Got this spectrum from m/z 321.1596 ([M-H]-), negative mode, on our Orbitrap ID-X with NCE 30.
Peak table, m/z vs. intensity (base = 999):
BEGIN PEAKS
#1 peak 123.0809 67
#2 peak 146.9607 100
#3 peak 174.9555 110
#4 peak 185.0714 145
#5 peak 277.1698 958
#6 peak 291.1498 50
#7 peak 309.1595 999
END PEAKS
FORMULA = C20H22N2O2
GROUPS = carboxylic acid, tertiary amine, benzene ring, indole, piperidine
SMILES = CCC12C=C(C(=O)O)n3c4c(c5ccccc53)CCN(CCC1)C42
NAME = Apovincaminic acid
